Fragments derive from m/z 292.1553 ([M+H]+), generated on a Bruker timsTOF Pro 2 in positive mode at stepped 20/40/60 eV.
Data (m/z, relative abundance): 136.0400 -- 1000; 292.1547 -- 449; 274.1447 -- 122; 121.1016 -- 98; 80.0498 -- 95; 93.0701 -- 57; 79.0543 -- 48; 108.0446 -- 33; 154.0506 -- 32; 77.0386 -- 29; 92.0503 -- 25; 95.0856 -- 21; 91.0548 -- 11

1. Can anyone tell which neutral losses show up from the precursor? H2O (water) to 274.1447
2. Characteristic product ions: 77.0386 = phenyl
3. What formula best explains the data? C16H21NO4
4. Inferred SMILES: C(CC(=O)Nc1ccc(C(=O)O)c(O)c1)C1CCCCC1
